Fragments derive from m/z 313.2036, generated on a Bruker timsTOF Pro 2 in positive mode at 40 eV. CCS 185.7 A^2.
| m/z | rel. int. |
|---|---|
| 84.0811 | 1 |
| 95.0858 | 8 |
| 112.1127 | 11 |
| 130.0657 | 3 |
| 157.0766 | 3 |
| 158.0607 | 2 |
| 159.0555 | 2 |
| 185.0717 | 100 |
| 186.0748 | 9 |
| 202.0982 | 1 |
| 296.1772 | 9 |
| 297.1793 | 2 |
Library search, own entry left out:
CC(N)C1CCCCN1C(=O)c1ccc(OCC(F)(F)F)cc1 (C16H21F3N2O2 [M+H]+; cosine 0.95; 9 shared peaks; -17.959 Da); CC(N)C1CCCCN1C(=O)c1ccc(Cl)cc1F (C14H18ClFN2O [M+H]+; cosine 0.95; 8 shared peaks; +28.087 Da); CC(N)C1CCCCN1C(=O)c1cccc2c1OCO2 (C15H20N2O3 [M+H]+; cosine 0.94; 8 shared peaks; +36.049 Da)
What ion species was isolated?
[M+H]+
Molecular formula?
C18H24N4O
Peak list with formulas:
296.1772 C18H22N3O+; 185.0717 C11H9N2O+; 112.1127 C7H14N+; 95.0858 C7H11+
So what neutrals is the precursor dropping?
H3N (ammonia) to 296.1772
Please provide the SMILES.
Cc1ccccc1-n1cc(C(=O)N2CCCCC2C(C)N)cn1
Identify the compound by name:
1-{1-[1-(2-methylphenyl)-1H-pyrazole-4-carbonyl]piperidin-2-yl}ethan-1-amine
